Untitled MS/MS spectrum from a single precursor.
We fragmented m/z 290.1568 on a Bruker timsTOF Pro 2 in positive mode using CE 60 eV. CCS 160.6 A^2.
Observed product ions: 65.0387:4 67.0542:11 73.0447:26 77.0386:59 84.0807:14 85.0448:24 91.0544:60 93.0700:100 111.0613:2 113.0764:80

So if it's [M+H]+, the molecule itself is 290.1568 - 1.0073 = 289.1495 Da.
How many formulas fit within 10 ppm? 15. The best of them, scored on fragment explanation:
C14H21F2NO3 +2.0 ppm, 100%
C10H20FN7S +3.6 ppm, 100%
C17H20FNO2 +5.9 ppm, 100%
C12H18F3N5 -6.6 ppm, 100%
C12H21ClFN5 +8.9 ppm, 100%
C14H21F2NO3 and C12H18F3N5 tie on the fragments. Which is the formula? C14H21F2NO3 (+2.0 ppm, RDBE 4).
Fragment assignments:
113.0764 C7H10F+, loss of C7H12FNO3
93.0700 C7H9+, loss of C7H13F2NO3
91.0544 C7H7+, loss of C7H15F2NO3
85.0448 C5H6F+, loss of C9H16FNO3
84.0807 C5H10N+, loss of C9H12F2O3; tetrahydropyridinium (piperidine type)
77.0386 C6H5+, loss of C8H17F2NO3
73.0447 C4H6F+, loss of C10H16FNO3
67.0542 C5H7+, loss of C9H15F2NO3
65.0387 C5H5+, loss of C9H17F2NO3
These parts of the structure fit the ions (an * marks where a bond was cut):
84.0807 *C1CCCN(*)C1
Top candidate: 1-(4,4-difluoro-1-methylcyclohexanecarbonyl)piperidine-3-carboxylic acid, C14H21F2NO3, SMILES C1CC(F)(F)CCC1(C)C(=O)N1CCCC(C(=O)O)C1
